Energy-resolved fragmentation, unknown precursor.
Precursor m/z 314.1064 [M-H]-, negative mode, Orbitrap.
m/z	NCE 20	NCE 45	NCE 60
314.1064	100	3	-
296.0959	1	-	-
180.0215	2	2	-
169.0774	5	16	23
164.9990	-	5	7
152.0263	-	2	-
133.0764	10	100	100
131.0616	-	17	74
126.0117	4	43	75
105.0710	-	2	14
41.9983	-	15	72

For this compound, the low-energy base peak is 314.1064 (C17H17ClN3O-) and the high-energy base peak is 133.0764 (C8H9N2-).
Fragmentation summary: 169.0774 C11H9N2-; 133.0764 C8H9N2-; 131.0616 C8H7N2-; 126.0117 C6H5ClN-; 105.0710 C8H9-; 41.9983 CNO-
Write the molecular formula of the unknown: C17H18ClN3O
Assigned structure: CC(=NNC(=O)C(C)Nc1cccc(Cl)c1)c1ccccc1
